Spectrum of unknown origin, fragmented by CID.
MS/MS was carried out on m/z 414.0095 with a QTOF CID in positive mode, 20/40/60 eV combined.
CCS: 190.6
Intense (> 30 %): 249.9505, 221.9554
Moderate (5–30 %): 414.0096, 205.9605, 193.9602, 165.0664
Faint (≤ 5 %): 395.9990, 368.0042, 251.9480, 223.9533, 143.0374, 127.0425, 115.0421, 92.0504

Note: [M+H]+ assumed; M = 414.0095 - 1.0073 = 413.0022 Da.
Allowing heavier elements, C18H12BrN3O4 fits at +2.7 ppm (RDBE 14).
Annotated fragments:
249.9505 C10H5BrNO2+, loss of C8H8N2O2
221.9554 C9H5BrNO+, loss of C9H8N2O3
205.9605 C9H5BrN+, loss of C9H8N2O4
193.9602 C8H5BrN+, loss of C10H8N2O4
165.0664 C8H9N2O2+, loss of C10H4BrNO2
Structural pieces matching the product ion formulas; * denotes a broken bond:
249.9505 *C(=O)c1c(O)cnc2c(Br)cccc12
221.9554 *c1c(O)cnc2c(Br)cccc12
205.9605 *c1cnc2c(Br)cccc2c1*
165.0664 *Nc1ccc2c(c1)oc(=O)n2C
Final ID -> Cn1c(=O)oc2cc(NC(=O)c3c(O)cnc4c(Br)cccc34)ccc21 | C18H12BrN3O4
